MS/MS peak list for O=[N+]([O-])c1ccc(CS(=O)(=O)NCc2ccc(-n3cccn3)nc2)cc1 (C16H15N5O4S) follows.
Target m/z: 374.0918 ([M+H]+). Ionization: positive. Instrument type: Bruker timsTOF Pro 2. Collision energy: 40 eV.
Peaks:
**s [30-100%]** 173.083 [C9H9N4+]; 145.064; 174.090; 146.071 [C8H8N3+]
**m [5-30%]** 158.072 [C9H8N3+]; 147.079; 106.053 [C6H6N2+]; 374.094 [C16H16N5O4S+]
**w [0-5%]** 160.089; 95.061; 118.053
